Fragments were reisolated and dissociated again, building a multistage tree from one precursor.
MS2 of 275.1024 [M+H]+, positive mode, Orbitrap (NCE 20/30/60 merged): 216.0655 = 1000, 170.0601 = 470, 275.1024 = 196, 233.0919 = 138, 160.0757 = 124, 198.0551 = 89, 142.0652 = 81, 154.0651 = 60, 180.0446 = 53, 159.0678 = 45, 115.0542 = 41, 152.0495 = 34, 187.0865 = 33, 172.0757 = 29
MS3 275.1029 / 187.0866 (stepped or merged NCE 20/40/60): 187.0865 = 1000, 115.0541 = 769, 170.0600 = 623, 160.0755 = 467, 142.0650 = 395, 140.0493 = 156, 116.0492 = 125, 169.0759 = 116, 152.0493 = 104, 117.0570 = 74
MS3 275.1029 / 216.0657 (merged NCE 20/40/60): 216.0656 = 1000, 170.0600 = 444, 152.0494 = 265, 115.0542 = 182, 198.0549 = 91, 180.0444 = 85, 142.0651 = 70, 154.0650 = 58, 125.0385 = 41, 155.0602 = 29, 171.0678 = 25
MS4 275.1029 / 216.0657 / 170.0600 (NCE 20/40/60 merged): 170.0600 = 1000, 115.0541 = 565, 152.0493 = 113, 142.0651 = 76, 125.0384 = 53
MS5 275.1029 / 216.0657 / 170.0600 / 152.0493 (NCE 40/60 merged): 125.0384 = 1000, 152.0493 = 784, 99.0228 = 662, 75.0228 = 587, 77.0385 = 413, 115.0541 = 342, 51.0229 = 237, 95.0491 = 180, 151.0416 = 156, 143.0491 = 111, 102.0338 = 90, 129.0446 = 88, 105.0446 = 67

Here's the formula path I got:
C14H15N2O4+, minus C3H4O3 gives C11H11N2O+
C14H15N2O4+, minus C2H5NO gives C12H10NO3+, minus CH2O2 gives C11H8NO+, minus H2O gives C11H6N+
Q: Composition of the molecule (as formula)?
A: C14H14N2O4
Q: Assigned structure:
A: CC(=O)NC(Cc1cc(=O)[nH]c2ccccc12)C(=O)O
